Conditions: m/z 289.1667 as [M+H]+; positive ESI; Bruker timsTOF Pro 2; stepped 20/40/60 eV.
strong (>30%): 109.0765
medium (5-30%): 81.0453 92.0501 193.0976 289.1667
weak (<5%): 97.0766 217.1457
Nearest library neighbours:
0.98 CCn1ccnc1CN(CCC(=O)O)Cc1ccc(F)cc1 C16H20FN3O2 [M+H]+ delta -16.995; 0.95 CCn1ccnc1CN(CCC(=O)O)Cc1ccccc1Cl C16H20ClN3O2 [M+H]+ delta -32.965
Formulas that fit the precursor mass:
C10H23F3N4S (-0.4 ppm), C12H21FN4O3 (-1.2 ppm), C15H20N4O2 (+2.8 ppm), C12H24ClF3N2 (+4.9 ppm), C8H17FN10O (+8.1 ppm); 16 CHNOPSFCl formulas within 10 ppm
What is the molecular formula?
C15H20N4O2
Write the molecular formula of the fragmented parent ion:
C15H21N4O2+
Can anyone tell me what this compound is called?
3-{[(1-ethyl-1H-imidazol-2-yl)methyl][(pyridin-3-yl)methyl]amino}propanoic acid
Which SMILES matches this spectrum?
CCn1ccnc1CN(CCC(=O)O)Cc1cccnc1
